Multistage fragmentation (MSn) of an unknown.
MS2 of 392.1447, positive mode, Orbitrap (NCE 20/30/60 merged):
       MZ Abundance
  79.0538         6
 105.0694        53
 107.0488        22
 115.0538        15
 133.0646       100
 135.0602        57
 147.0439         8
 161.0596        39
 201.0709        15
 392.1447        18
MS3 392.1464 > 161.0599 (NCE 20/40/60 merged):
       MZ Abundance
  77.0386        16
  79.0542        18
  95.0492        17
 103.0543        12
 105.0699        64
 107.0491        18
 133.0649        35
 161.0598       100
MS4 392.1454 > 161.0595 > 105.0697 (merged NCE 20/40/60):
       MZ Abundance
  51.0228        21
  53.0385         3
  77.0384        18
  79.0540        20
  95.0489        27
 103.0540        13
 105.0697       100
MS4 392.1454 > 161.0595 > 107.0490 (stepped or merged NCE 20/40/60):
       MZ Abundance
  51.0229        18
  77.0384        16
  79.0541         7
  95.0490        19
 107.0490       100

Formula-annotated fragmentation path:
C24H20F2NO2+ -(C14H11F2N)-> C10H9O2+ -(C2O2)-> C8H9+
C24H20F2NO2+ -(C14H11F2N)-> C10H9O2+ -(C3H2O)-> C7H7O+
Which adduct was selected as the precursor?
[M+H-H2O]+
Identify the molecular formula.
C24H21F2NO3
Chemotaxonomic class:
Organoheterocyclic compounds > Lactams > Beta lactams
Write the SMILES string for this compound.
O=C1C(CCC(O)c2ccc(F)cc2)C(c2ccc(O)cc2)N1c1ccc(F)cc1
Q: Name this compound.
Ezetimibe
